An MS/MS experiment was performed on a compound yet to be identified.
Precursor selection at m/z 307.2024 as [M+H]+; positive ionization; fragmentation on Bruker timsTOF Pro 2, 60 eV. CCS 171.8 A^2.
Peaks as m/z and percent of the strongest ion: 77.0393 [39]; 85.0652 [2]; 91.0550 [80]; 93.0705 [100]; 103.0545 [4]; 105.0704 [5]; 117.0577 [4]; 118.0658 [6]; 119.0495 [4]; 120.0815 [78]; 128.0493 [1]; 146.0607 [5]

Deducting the [M+H]+ adduct from the precursor gives 307.2024 - 1.0073 = 306.1951 Da.
Got 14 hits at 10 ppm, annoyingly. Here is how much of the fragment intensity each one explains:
C17H26N2O3 +2.6 ppm, 100%
C15H23FN6 -5.6 ppm, 97%
C10H23FN8O2 +7.6 ppm, 33%
In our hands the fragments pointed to C17H26N2O3: +2.6 ppm, RDBE 6.
Assigned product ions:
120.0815 C8H10N+, loss of C9H17NO3
118.0658 C8H8N+, loss of C9H19NO3
93.0705 C7H9+, loss of C10H18N2O3
91.0550 C7H7+, loss of C10H20N2O3; benzyl/tropylium
77.0393 C6H5+, loss of C11H22N2O3; phenyl
Explained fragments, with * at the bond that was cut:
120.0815 *Cc1ccccc1CN*
118.0658 *Cc1ccccc1CN*
77.0393 *c1ccccc1*
Formula C17H26N2O3 - structure CC(C)OCc1ccccc1CNC(=O)NC1(C)CCOC1.
Positional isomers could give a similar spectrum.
